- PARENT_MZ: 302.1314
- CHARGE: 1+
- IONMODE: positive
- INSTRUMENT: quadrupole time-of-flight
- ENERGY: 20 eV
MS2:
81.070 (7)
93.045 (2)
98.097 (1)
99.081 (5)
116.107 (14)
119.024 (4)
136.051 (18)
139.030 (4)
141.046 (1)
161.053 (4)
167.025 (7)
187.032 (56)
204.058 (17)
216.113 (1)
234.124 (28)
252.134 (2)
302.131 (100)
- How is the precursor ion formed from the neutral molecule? [M+H]+
- Write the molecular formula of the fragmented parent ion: C13H18F2N3O3+
- Annotate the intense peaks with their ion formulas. 234.124 C12H16N3O2+, 187.032 C7H5F2N2O2+, 136.051 C6H6N3O+
- Name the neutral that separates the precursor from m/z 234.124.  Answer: CH2F2O
- Formula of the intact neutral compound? C13H17F2N3O3
- Inferred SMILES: CCC1OCCC1NC(=O)Nc1ccc(OC(F)F)nc1
